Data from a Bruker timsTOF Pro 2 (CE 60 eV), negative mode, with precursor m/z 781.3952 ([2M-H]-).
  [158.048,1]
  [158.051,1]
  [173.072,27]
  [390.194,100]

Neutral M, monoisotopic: 391.2008. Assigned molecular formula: C22H25N5O2. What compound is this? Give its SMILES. COc1cccc(-c2cc(C(=O)NC3CCN(Cc4ccncc4)CC3)[nH]n2)c1. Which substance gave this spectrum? 3-(3-methoxyphenyl)-N-{1-[(pyridin-4-yl)methyl]piperidin-4-yl}-1H-pyrazole-5-carboxamide.
